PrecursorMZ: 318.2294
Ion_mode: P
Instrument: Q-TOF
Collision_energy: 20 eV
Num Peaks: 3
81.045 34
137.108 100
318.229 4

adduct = [M+H]+
candidate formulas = C17H27N5O (+1.8 ppm), C14H28FN5O2 (-1.8 ppm), C15H32N3O2P (-3.4 ppm), C16H31NO5 (+6.0 ppm); 8 CHNOPSFCl formulas within 10 ppm
formula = C17H27N5O
fragments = 137.108 C8H13N2+, 81.045 C4H5N2+
smiles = Cn1cc(C2OCCCC2NCc2cnn(C(C)(C)C)c2)cn1
